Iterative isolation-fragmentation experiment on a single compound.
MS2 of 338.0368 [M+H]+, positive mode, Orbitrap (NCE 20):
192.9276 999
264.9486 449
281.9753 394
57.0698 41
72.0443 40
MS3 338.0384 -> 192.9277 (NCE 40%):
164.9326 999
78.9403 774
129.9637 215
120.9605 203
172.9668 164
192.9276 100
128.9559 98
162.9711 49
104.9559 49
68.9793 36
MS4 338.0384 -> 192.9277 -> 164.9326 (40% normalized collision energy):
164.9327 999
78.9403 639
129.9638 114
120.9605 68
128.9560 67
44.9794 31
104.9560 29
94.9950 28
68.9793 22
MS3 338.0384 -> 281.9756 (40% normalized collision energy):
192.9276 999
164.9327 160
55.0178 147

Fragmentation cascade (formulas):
C13H18Cl2NO3S+ -(C7H15NO2)-> C6H3Cl2OS+ -(CO)-> C5H3Cl2S+
C13H18Cl2NO3S+ -(C4H8)-> C9H10Cl2NO3S+
formula	C13H17Cl2NO3S
smiles	CC(C)(C)NC(=O)CCS(=O)(=O)c1cc(Cl)ccc1Cl
